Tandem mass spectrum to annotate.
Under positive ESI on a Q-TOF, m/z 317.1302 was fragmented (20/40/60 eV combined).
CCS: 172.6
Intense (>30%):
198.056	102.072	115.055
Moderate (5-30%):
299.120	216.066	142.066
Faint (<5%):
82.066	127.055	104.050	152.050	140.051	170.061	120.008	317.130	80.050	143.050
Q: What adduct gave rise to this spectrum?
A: [M+H]+
Q: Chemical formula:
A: C17H17FN2O3
Q: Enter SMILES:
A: C1(CO)CC(F)CN1C(=O)c1ccc(-c2ccccc2)[nH]c1=O
